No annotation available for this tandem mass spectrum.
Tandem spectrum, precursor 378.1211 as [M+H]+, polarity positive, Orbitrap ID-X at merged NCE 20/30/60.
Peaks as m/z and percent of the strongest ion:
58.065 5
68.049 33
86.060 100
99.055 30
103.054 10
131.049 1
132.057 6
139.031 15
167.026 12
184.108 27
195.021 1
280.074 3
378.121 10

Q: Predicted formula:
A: C18H20ClN3O4
Q: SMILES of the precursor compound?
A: CCc1nnc(C2CC(O)CN2C(=O)C2COc3ccc(Cl)cc3C2)o1
